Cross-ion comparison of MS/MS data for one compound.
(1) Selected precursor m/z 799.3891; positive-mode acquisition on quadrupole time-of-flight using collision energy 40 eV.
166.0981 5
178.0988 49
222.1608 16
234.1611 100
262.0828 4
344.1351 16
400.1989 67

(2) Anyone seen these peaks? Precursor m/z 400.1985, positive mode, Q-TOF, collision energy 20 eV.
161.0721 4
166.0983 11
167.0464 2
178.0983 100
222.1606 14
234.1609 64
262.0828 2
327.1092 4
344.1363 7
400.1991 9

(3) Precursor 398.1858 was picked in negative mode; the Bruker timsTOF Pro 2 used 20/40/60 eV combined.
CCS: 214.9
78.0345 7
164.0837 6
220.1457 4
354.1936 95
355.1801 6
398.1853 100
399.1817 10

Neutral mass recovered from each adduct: 399.1909 from 799.3891 as [2M+H]+, 399.1912 from 400.1985 as [M+H]+, 399.1931 from 398.1858 as [M-H]-.
What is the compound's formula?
C20H25N5O4
For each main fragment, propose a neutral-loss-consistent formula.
from the [M-H]- precursor, 355.1801 C19H23N4O3-; 354.1936 C19H24N5O2-; 220.1457 C12H18N3O-; 164.0837 C8H10N3O-; 78.0345 C5H4N-
Can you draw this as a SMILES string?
C1C(=O)N(C(C)(C)C)C(c2cnn(C)c2)C1CNC(=O)c1cncc(C(=O)O)c1
